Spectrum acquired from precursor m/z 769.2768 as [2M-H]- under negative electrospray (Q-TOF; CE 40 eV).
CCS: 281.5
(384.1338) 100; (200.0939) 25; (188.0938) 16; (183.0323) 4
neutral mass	385.1418
formula	C18H20ClN7O
fragments	384.1338 C18H19ClN7O-, 200.0939 C10H10N5-, 188.0938 C9H10N5-, 183.0323 C8H8ClN2O-
smiles	CCc1nnc(C2CN(C(=O)c3ccc(Cl)cc3NC)Cc3c[nH]nc32)[nH]1
